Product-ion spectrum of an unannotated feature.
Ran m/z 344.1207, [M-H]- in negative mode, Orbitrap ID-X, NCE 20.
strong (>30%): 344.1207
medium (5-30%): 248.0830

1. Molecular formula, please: C21H16FN3O
2. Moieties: amide; benzene ring; imidazole; aryl fluoride
3. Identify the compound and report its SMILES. Cc1cc(-c2nc3ccccc3[nH]2)ccc1NC(=O)c1ccccc1F
